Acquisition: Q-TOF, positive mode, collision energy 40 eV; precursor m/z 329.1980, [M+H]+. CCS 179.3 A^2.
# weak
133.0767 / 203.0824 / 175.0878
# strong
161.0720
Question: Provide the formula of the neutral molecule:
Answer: C18H24N4O2
Question: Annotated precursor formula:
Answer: C18H25N4O2+
Question: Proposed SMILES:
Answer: n1c(C(C)(CC)CC)noc1CCc1c(C)[nH]c(=O)c(C#N)c1C
